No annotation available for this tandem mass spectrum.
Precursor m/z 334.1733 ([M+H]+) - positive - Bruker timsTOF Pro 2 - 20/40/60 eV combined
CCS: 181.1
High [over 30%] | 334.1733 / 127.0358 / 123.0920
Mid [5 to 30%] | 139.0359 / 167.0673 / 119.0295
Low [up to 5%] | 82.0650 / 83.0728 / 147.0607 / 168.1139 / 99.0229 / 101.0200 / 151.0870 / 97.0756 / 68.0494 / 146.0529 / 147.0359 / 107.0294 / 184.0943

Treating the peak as [M+H]+ leaves a neutral of 334.1733 - 1.0073 = 333.1660 Da.
The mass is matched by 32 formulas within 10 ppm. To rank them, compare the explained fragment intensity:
C18H21F2N3O +2.3 ppm, 96%
C11H18F3N9 +6.9 ppm, 93%
C15H22F3N3O2 -1.2 ppm, 90%
C15H25F2N3OS -7.9 ppm, 90%
C12H23N5O6 +3.6 ppm, 77%
Fragment-based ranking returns C18H21F2N3O; error = +2.3 ppm, RDBE = 9.
Fragment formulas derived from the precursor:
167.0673 C10H9F2+, loss of C8H13N3O
139.0359 C8H5F2+, loss of C10H17N3O
127.0358 C7H5F2+, loss of C11H17N3O
123.0920 C7H11N2+, loss of C11H11F2NO
119.0295 C8H4F+, loss of C10H18FN3O
Proposed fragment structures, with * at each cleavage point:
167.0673 *CC1(c2c(F)cccc2F)CC1
123.0920 *C(C)c1c(C)n[nH]c1C
What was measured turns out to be Cc1n[nH]c(C)c1C(C)C(=O)NCC1(c2c(F)cccc2F)CC1, i.e. C18H21F2N3O.
